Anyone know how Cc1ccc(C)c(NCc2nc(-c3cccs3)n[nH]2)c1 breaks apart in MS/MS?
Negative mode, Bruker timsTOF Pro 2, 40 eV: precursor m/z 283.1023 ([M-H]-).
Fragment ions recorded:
94.996 (10) 120.082 (6)[C8H10N-] 135.015 (17) 163.021 (100)[C7H5N3S-]
Ion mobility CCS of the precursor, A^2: 174.6
